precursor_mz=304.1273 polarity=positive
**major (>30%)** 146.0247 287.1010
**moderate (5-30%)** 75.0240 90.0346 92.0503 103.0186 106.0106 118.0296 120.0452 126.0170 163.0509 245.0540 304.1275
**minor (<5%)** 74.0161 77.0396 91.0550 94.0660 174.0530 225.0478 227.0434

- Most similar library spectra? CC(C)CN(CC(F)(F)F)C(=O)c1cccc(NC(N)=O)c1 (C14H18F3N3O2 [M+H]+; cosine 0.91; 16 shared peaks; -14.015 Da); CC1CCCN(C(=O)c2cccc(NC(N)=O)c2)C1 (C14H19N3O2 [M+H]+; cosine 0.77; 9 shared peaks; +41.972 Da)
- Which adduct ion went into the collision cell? [M+H]+
- Formula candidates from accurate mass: C13H16F3N3O2 (+1.9 ppm), C18H19ClFN (+3.4 ppm), C12H22N3O2PS (+9.9 ppm), C11H15F6N3 (+9.9 ppm); 33 CHNOPSFCl formulas within 10 ppm
- Formula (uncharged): C13H16F3N3O2
- Which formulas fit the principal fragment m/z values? 287.1010 C13H14F3N2O2+, 245.0540 C10H8F3N2O2+, 225.0478 C10H7F2N2O2+, 163.0509 C8H7N2O2+, 146.0247 C8H4NO2+, 126.0170 C3H3F3NO+, 106.0106 C3H2F2NO+
- What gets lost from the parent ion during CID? H3N (ammonia) to 287.1010
- Double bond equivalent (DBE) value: 6
- Resolved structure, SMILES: CCCN(CC(F)(F)F)C(=O)c1cccc(NC(N)=O)c1
- Instrument: Bruker timsTOF Pro 2
- Which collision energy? stepped 20/40/60 eV
- Collision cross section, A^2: 164.0
